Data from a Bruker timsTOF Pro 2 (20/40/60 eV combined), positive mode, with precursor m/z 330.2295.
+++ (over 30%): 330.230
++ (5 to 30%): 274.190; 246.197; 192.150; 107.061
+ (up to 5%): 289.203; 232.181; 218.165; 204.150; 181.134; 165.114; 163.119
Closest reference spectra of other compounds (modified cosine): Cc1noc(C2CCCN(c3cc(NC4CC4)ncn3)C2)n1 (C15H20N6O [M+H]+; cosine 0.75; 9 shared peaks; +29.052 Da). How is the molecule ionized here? [M+H]+. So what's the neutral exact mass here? 329.2216. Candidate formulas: C18H27N5O (+2.0 ppm), C16H32N3O2P (-3.0 ppm), C13H27F4N5 (+6.0 ppm), C17H31NO5 (+6.1 ppm); 10 CHNOPSFCl formulas within 10 ppm. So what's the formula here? C18H27N5O. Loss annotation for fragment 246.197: C3H4N2O. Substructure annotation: piperidine, pyrimidine. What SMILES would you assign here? c1(N2CCCC(c3nc(C)no3)C2)nc(C(C)(C)C)nc(C)c1C.
